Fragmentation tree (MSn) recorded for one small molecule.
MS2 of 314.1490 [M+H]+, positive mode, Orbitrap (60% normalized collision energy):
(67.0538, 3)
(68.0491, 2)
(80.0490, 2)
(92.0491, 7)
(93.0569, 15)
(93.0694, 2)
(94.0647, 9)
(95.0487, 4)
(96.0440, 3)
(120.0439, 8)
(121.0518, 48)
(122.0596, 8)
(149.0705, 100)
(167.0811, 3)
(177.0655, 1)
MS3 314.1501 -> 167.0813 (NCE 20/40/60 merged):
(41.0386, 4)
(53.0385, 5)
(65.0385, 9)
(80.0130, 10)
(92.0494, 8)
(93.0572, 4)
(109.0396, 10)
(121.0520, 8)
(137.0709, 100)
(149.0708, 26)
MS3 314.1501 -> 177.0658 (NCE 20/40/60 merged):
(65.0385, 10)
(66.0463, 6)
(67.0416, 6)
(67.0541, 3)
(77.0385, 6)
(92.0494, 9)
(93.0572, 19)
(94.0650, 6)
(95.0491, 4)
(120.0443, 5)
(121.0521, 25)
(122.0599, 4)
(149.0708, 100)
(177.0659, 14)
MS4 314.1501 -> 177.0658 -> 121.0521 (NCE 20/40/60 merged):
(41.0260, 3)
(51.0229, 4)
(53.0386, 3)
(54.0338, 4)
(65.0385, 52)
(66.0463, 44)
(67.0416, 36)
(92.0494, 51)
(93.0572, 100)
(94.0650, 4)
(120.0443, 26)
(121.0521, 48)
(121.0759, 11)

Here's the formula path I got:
C17H20N3O3+ -(C8H11NO)-> C9H9N2O2+ -(C2H2NO)-> C7H7NO+
Provide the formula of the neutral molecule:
C17H19N3O3
Candidate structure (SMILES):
c1(C)cc(OC)ccc1NC(=O)Cn1nc(C2CC2)ccc1=O
